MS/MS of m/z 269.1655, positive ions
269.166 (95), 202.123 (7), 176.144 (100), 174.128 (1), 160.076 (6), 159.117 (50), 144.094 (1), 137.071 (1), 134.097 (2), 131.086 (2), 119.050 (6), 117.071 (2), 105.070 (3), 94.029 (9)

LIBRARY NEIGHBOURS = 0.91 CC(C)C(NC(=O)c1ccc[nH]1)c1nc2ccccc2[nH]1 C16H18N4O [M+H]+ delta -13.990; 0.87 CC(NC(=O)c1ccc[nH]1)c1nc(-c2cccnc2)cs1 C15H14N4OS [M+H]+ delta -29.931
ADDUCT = [M+H]+
NEUTRAL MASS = 268.1576
CANDIDATE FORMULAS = C17H20N2O (+2.5 ppm), C7H18F2N8O (+4.0 ppm), C7H21FN8S (-4.4 ppm), C12H20F4N2 (+7.3 ppm), C12H26FO3P (-8.0 ppm); 13 CHNOPSFCl formulas within 10 ppm
FORMULA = C17H20N2O
FRAGMENTS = 202.123 C13H16NO+; 176.144 C12H18N+; 160.076 C10H10NO+; 159.117 C12H15+; 105.070 C8H9+; 94.029 C5H4NO+
SMILES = Cc1ccccc1C1CC(C)N(C(=O)c2ccc[nH]2)C1
INSTRUMENT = Bruker timsTOF Pro 2
COLLISION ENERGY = 20 eV
CCS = 166.9
